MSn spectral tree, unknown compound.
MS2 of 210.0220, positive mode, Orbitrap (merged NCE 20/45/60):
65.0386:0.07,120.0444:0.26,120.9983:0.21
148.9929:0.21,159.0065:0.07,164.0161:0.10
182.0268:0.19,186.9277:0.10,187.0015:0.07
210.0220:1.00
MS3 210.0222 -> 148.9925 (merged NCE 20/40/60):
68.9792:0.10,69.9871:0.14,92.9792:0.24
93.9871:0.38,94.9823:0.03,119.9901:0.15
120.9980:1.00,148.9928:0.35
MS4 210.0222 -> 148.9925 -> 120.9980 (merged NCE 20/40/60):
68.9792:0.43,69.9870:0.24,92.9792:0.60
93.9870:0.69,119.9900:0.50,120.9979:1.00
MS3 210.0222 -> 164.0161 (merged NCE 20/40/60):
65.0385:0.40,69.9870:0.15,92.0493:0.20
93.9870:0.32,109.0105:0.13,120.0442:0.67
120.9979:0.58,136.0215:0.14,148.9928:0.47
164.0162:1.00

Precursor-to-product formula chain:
C9H8NO3S+ -(C2H5O2)-> C7H3NOS+ -(CO)-> C6H3NS+
C9H8NO3S+ -(CH2O2)-> C8H6NOS+
Adduct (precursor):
[M+H]+
Best-fit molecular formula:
C9H7NO3S
Predicted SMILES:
COc1ccc2c(C(=O)O)nsc2c1
